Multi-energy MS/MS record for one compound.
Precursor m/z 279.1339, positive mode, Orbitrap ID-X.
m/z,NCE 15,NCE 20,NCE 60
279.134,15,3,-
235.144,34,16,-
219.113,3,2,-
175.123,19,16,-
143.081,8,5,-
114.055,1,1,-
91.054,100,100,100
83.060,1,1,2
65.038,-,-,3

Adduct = [M+H]+
Fragments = 235.144 C13H19N2O2+, 175.123 C11H15N2+, 91.054 C7H7+
Formula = C14H18N2O4
Smiles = COC(=O)C1CNCCN1C(=O)OCc1ccccc1
